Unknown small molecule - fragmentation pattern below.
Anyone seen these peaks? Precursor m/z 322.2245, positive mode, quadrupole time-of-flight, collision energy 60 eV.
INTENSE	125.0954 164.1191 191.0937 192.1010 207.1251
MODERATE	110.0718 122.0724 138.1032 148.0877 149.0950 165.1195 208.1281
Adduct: [M+H]+
Formula: C16H27N5O2
Smiles: CC(C)c1nnc2n1CC(NC(=O)N1CCCC1CCO)CC2
